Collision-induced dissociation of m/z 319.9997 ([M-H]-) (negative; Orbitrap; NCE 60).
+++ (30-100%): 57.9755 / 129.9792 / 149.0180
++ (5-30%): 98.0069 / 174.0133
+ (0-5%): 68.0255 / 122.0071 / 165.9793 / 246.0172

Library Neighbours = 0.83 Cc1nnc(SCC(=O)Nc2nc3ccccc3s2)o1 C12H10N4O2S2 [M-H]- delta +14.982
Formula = C13H11N3OS3
Fragments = 149.0180 C7H5N2S-, 129.9792 C4H4NS2-, 57.9755 CNS-
Smiles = Cc1csc(SCC(=O)Nc2nc3ccccc3s2)n1
